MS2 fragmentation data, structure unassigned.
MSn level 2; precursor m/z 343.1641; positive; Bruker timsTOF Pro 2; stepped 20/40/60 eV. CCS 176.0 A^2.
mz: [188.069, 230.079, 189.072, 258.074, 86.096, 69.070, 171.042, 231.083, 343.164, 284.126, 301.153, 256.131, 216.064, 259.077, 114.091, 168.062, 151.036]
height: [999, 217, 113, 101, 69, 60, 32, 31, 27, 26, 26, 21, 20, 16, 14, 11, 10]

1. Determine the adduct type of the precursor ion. [M+H]+
2. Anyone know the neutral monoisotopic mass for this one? 342.1555
3. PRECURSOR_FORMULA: C17H22F3N2O2+
4. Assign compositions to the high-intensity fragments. 258.074 C12H11F3NO2+; 230.079 C11H11F3NO+; 188.069 C9H9F3N+; 171.042 C9H6F3+; 86.096 C5H12N+; 69.070 C5H9+
5. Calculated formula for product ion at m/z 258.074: C12H11F3NO2+
6. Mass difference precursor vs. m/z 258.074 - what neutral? C5H11N
7. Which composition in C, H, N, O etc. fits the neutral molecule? C17H21F3N2O2
8. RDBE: 7
9. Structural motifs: amide; benzene ring; trifluoromethyl
10. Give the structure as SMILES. CC(=O)NC(C)(C(=O)NC(C)C1CC1)c1cccc(C(F)(F)F)c1
